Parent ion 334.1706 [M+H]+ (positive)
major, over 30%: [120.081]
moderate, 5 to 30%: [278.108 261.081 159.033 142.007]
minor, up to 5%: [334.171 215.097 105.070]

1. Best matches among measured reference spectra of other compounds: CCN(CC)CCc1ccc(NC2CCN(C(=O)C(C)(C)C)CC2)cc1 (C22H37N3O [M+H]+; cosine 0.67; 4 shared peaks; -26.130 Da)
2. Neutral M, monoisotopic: 333.1623
3. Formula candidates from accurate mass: C11H18F3N9 (-1.2 ppm), C16H29ClNO2P (+2.6 ppm), C16H23N5OS (+3.0 ppm), C12H23N5O6 (-4.5 ppm); 18 CHNOPSFCl formulas within 5 ppm
4. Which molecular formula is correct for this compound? C16H23N5OS
5. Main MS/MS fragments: 159.033 C4H7N4OS+; 142.007 C4H4N3OS+; 120.081 C8H10N+
6. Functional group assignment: amide; thioether; benzene ring
7. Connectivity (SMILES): Cc1ccc(CNn2cnnc2SCC(=O)NC(C)(C)C)cc1
8. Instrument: Orbitrap ID-X
9. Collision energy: NCE 30%
